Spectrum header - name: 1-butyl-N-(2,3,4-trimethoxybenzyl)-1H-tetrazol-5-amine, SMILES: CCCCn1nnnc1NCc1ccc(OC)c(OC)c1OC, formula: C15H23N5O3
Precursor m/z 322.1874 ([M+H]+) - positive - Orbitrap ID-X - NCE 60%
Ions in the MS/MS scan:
+++ above 30% of base peak:
166.062
++ 5-30%:
91.054 [C7H7+]; 136.051; 151.039 [C8H7O3+]; 165.054 [C9H9O3+]; 181.086 [C10H13O3+]
+ below 5%:
108.057; 123.080 [C8H11O+]; 135.044 [C8H7O2+]
